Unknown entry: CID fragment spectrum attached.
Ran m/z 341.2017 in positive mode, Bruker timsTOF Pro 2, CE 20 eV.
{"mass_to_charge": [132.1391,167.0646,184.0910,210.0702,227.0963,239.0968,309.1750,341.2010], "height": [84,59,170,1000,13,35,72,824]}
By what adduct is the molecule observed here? [M+H]+
What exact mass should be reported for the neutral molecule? 340.1933
Which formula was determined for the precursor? C16H29N4O2S+
Key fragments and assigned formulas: 309.1750 C15H25N4OS+, 210.0702 C9H12N3OS+, 184.0910 C8H14N3S+, 167.0646 C8H11N2S+, 132.1391 C7H18NO+
Which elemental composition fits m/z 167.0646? C8H11N2S+
In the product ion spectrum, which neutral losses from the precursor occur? CH4O (methanol) to 309.1750
Give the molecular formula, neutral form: C16H28N4O2S
Total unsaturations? 5
List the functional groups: methoxy, aniline nitrogen, urea, piperidine, thiazole
Write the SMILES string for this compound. O=C(NCC(OC)C(C)(C)C)NC1CCN(c2nccs2)CC1
